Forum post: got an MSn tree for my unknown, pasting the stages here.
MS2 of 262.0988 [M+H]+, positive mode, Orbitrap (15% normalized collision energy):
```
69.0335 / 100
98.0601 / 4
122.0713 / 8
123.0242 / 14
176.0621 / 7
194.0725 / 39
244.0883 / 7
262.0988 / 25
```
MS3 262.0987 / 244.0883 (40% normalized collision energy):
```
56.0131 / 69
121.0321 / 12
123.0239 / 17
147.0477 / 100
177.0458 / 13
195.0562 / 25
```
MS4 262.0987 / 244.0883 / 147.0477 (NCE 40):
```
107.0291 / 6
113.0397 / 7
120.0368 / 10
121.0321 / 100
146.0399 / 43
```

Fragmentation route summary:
C13H13FN3O2+, minus H2O gives C13H11FN3O+
Question: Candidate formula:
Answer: C13H12FN3O2
Question: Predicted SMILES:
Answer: C1CC1C(=O)NCc1noc(-c2ccc(F)cc2)n1
